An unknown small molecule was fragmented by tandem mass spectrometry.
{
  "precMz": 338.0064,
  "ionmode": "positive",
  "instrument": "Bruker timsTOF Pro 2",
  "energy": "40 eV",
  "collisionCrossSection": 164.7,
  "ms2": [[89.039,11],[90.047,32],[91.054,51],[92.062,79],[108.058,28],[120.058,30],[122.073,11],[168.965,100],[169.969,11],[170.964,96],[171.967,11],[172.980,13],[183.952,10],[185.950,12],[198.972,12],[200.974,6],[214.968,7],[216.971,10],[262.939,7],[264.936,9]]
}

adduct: [M+H]+
neutral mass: 336.9983
precursor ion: C11H17BrNO4S+
fragments: 168.965 C7H6Br+; 92.062 C7H8+; 91.054 C7H7+
formula: C11H16BrNO4S
rdbe: 4
groups: alcohol, methoxy, sulfonamide, benzene ring, aryl bromide
smiles: COc1cc(C)c(Br)cc1S(=O)(=O)NCCCO
